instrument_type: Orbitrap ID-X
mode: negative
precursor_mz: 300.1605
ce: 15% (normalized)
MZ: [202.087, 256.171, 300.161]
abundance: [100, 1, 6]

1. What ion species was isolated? [M-H]-
2. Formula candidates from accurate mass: C18H23NO3 (-0.1 ppm), C16H25F2NS (+0.7 ppm), C8H21F2N7O3 (+1.3 ppm), C11H23N7OS (-2.3 ppm), C12H24N5O2P (+3.4 ppm); 11 CHNOPSFCl formulas within 5 ppm
3. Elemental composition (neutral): C18H23NO3
4. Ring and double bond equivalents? 8
5. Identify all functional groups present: lactone, amide, benzene ring
6. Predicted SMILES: Cc1ccc(C)c(NC(=O)C2CC(=O)OC23CCCCC3)c1
